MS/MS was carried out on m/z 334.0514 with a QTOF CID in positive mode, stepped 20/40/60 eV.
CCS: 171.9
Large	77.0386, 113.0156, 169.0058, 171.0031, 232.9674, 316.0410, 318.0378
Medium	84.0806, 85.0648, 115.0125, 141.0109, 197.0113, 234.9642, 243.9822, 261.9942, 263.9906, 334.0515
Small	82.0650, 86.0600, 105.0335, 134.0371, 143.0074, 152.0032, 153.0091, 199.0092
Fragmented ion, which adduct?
[M+H]+
Calculate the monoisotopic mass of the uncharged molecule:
333.0438
Provide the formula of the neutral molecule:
C13H16ClNO5S
Functional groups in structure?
carboxylic acid, alcohol, sulfonamide, benzene ring, pyrrolidine, aryl chloride
Structure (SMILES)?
Cc1c(Cl)cc(S(=O)(=O)N2CCC(O)C2C)cc1C(=O)O
